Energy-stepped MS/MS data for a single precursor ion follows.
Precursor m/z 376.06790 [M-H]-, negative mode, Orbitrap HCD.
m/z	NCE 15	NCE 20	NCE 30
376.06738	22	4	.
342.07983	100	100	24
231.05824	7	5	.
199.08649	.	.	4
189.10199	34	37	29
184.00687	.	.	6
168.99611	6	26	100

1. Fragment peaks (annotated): 189.10199 C11H13N2O-
2. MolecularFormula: C18H17ClFN3OS
3. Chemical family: Benzene and substituted derivatives / Halobenzenes
4. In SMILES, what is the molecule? Cc1ccc(C2CC2C(=O)NNC(=S)Nc2ccc(F)c(Cl)c2)cc1
